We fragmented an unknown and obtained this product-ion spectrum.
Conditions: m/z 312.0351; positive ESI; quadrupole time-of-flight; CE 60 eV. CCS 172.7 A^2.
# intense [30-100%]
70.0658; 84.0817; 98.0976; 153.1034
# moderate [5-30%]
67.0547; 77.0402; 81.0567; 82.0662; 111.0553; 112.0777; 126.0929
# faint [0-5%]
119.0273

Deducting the [M+H]+ adduct from the precursor gives 312.0351 - 1.0073 = 311.0278 Da.
Elemental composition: C12H14BrN3O2, +2.8 ppm, RDBE 7.
Fragment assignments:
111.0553 C5H7N2O+, loss of C7H8BrNO
98.0976 C6H12N+, loss of C6H3BrN2O2
84.0817 C5H10N+, loss of C7H5BrN2O2; tetrahydropyridinium (piperidine type)
82.0662 C5H8N+, loss of C7H7BrN2O2
81.0567 C5H7N+, loss of C7H8BrN2O2
70.0658 C4H8N+, loss of C8H7BrN2O2
67.0547 C5H7+, loss of C7H8BrN3O2
Product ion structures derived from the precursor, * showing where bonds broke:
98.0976 *C1CCCN(C)C1
82.0662 *C1CCCN(*)C1
81.0567 *C1CCCN(*)C1
Formula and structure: C12H14BrN3O2; CN1CCCC(c2nc(-c3ccc(Br)o3)no2)C1
